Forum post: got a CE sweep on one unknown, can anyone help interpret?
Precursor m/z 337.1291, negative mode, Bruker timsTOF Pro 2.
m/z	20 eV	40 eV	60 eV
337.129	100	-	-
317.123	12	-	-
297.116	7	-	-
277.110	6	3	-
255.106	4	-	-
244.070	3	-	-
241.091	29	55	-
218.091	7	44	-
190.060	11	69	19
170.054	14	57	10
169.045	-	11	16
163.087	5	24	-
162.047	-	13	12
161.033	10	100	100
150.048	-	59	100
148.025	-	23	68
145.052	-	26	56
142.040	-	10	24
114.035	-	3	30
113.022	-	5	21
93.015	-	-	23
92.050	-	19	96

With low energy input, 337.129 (C18H17N4O3-) is the prominent product ion; with high energy input, 161.033 (C8H5N2O2-) is.
adduct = [M-H-H2O]-
fragments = 218.091 C11H12N3O2-; 190.060 C9H8N3O2-; 163.087 C9H11N2O-; 161.033 C8H5N2O2-; 145.052 C7H5N4-; 142.040 C8H4N3-; 114.035 C8H4N-; 92.050 C6H6N-
formula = C18H20N4O4
smiles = COc1ccc2c(c1)N(C(=O)c1n[nH]c3c1CC(C)OC3C)CC(=O)N2
